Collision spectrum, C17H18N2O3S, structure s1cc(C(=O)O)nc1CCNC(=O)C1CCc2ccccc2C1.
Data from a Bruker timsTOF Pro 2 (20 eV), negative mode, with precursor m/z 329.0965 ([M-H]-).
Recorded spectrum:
# +++, over 30%
285.1070
# ++, 5 to 30%
127.0336 198.0927 329.0958
# +, up to 5%
244.0798 174.0932
CCS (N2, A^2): 180.7
